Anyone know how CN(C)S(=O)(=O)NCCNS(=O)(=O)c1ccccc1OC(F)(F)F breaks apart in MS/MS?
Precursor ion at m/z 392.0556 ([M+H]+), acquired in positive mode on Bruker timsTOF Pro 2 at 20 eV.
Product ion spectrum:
Tall, > 30 %: 208.9882 238.0149 392.0562 [C11H17F3N3O5S2+] | Medium, 5–30 %: 108.0120 [C2H6NO2S+] 151.0540 [C4H11N2O2S+] 224.9833 [C7H4F3O3S+] 267.0420 268.0256 [C9H9F3NO3S+] 346.9977 [C9H10F3N2O5S2+] | Short, ≤ 5 %: 92.0166 [C2H6NOS+]
